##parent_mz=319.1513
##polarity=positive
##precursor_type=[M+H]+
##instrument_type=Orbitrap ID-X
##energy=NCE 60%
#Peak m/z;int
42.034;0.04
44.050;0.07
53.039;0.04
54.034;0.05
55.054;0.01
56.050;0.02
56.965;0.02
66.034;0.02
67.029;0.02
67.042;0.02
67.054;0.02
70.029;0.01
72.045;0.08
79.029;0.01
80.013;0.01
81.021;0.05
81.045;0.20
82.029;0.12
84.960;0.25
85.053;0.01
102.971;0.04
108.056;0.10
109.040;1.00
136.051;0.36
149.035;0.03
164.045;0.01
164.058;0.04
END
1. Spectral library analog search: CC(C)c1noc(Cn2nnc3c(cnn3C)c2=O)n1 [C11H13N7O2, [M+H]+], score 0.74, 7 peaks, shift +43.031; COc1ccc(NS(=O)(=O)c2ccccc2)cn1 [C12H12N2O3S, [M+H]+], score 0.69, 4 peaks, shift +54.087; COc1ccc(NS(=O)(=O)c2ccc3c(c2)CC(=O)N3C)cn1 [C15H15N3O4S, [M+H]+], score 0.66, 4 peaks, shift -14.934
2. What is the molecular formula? C14H18N6O3
3. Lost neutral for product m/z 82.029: C10H15N5O2
4. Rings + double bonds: 9
5. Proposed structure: Cn1ncc2c(=O)n(CC(=O)N3CCOCC3C3CC3)nnc21
